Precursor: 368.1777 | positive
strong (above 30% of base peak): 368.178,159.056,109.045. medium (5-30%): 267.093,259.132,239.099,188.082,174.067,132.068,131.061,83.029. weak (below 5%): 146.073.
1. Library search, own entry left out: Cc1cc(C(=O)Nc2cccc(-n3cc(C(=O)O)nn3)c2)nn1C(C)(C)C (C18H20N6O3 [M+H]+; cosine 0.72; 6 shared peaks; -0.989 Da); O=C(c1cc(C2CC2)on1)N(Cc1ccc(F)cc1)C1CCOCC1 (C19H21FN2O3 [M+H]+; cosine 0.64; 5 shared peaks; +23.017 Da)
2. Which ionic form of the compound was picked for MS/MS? [M+H]+
3. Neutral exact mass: 367.1696
4. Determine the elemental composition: C21H22FN3O2
5. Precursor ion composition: C21H23FN3O2+
6. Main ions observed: 267.093 C16H12FN2O+; 259.132 C14H17N3O2+; 174.067 C9H8N3O+; 132.068 C8H8N2+; 109.045 C7H6F+
7. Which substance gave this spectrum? 2-({[(3-fluorophenyl)methyl][(oxolan-2-yl)methyl]amino}methyl)-4H-pyrido[1,2-a]pyrimidin-4-one
8. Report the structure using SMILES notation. O=c1cc(CN(Cc2cccc(F)c2)CC2CCCO2)nc2ccccn12
9. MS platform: Bruker timsTOF Pro 2
10. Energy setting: stepped 20/40/60 eV
11. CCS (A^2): 180.0
